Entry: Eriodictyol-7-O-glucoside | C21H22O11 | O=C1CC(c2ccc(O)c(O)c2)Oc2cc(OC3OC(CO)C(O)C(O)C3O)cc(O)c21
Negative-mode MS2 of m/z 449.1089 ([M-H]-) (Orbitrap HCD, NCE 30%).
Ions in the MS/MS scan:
> 30 %: m/z 151.0029 [C7H3O4-]; 287.0553 [C15H11O6-]
≤ 5 %: m/z 135.0446 [C8H7O2-]; 175.0029 [C9H3O4-]
